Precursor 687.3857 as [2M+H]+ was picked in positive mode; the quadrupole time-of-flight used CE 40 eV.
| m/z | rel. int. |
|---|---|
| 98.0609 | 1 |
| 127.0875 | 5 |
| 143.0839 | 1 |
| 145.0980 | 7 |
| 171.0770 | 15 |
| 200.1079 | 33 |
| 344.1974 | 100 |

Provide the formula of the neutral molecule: C19H25N3O3. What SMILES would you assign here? CC(C)(C)c1ccc2cc(C(=O)N3CCC(O)(C(N)=O)CC3)[nH]c2c1.
